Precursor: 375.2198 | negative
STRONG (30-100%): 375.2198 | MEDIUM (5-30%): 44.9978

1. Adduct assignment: [M-H]-
2. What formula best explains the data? C23H28N4O
3. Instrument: Orbitrap ID-X
4. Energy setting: 20% (normalized)
